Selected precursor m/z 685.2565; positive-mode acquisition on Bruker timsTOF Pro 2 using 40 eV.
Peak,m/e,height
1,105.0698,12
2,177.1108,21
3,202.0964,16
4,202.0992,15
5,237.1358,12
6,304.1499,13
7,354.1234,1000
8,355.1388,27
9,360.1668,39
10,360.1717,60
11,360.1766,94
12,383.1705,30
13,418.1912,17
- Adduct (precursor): [2M+Na]+
- How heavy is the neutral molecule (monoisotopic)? 331.1332
- Provide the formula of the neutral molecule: C17H18FN3O3
- Can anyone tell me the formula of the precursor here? C34H36F2N6NaO6+
- Total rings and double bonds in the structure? 10
- Enter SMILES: Cn1ncc(C(=O)O)c1C(=O)N1CC(F)C(Cc2ccccc2)C1
